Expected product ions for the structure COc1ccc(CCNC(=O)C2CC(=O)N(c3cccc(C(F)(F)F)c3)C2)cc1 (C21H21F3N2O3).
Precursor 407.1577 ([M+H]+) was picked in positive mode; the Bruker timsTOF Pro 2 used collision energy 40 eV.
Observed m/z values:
79.0546 23 C6H7+
103.0548 20 C8H7+
105.0705 107
120.0573 24 C8H8O+
135.0813 908
174.0536 999 C8H7F3N+
206.1190 21
216.1030 122
228.0638 36 C11H9F3NO+
234.1133 28 C13H16NO3+
CCS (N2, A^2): 187.7
